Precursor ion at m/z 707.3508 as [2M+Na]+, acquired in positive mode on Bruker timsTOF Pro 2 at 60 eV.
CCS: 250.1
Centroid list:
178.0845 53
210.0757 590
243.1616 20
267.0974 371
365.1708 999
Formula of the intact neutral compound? C17H22N6O2
Tentative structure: Cc1cc(C)n2ncc(-c3noc(CNC(=O)CC(C)(C)C)n3)c2n1
Compound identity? N-[(3-{5,7-dimethylpyrazolo[1,5-a]pyrimidin-3-yl}-1,2,4-oxadiazol-5-yl)methyl]-3,3-dimethylbutanamide
